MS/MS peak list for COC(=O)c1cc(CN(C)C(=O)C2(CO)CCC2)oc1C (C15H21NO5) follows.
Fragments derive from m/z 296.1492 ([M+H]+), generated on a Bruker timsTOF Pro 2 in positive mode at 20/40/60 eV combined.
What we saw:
```text
153.055: 1.00 [C8H9O3+],
121.029: 0.85 [C7H5O2+],
93.034: 0.10 [C6H5O+],
144.102: 0.05 [C7H14NO2+]
```
CCS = 171.4
